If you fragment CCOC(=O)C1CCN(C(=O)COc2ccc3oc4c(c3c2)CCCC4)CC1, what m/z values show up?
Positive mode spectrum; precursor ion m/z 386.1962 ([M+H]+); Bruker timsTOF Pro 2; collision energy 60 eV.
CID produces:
82.0660 67 C5H8N+
84.0815 11 C5H10N+
99.0449 14 C5H7O2+
112.0762 11 C6H10NO+
115.0550 11 C9H7+
142.0872 28 C7H12NO2+
143.0497 16 C10H7O+
156.1025 18 C8H14NO2+
160.0524 100 C10H8O2+
171.0812 68 C12H11O+
173.0605 19 C11H9O2+
173.0971 27 C12H13O+
187.0767 19 C12H11O2+
188.0832 15 C12H12O2+
201.0921 33 C13H13O2+
Collision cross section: 203.2
